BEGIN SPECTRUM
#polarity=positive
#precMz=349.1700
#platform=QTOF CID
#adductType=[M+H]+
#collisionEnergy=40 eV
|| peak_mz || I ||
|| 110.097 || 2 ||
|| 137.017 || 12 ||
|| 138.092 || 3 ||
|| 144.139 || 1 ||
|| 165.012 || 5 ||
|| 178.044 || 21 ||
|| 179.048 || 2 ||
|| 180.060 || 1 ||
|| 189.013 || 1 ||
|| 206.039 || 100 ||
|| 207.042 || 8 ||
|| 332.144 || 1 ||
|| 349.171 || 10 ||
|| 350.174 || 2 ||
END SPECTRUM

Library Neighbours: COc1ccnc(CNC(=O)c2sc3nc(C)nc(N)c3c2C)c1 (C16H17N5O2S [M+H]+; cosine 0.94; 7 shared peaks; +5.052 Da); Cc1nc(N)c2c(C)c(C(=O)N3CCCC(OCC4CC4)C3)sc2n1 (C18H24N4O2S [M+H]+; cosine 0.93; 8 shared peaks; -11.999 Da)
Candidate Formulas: C17H24N4O2S (+2.1 ppm), C15H29N2O3PS (-2.7 ppm), C14H22F2N4O4 (+5.2 ppm), C15H23F3N4S (+9.1 ppm); 57 CHNOPSFCl formulas within 10 ppm
Formula: C17H24N4O2S
Fragments: 206.039 C9H8N3OS+; 178.044 C8H8N3S+
Smiles: COCC1CCCCN(C(=O)c2sc3nc(C)nc(N)c3c2C)C1
